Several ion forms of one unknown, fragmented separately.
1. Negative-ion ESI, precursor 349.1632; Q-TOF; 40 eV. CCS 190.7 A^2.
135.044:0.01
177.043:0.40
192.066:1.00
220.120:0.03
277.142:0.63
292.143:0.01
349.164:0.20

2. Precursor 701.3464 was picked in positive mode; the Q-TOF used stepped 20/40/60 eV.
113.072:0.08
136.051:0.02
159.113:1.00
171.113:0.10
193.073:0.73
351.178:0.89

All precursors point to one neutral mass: 350.1705 from 349.1632 as [M-H]-; 350.1696 from 701.3464 as [2M+H]+.
- Provide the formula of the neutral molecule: C15H22N6O4
- Main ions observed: from the [M-H]- precursor, 277.142 C12H17N6O2-; 177.043 C7H5N4O2-
- Top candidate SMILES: CCOC(=O)N1CCN(Cc2nc3c([nH]2)c(=O)n(C)c(=O)n3C)CC1
